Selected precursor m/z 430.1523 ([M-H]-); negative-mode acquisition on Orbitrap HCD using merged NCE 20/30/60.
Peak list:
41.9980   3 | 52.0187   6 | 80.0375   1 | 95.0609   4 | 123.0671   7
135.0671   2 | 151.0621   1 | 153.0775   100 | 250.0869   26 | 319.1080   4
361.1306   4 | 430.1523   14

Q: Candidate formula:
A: C23H21N5O4
Q: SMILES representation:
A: COC(=O)c1cccc(C#Cc2cccc(NC(=O)N3CCn4nnc(CO)c4C3)c2)c1
